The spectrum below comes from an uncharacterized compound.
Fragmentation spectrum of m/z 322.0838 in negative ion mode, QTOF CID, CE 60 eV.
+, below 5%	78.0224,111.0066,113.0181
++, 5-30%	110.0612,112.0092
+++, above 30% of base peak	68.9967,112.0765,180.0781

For [M-H]- the neutral molecule weighs 322.0838 + 1.0073 = 323.0911.
Formula: C12H16F3N3O2S, -1.4 ppm, RDBE 5 (one of 63 candidates at 10 ppm).
My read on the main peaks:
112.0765 C6H10NO-, loss of C6H5F3N2OS
110.0612 C6H8NO-, loss of C6H7F3N2OS
68.9967 CF3-, loss of C11H15N3O2S
Substructure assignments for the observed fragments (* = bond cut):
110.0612 *C(=O)N1CCC(*)CC1
68.9967 *C(F)(F)F
Candidate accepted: C1CN(C(=O)Nc2ncc(C)s2)CCC1C(O)C(F)(F)F, C12H16F3N3O2S.
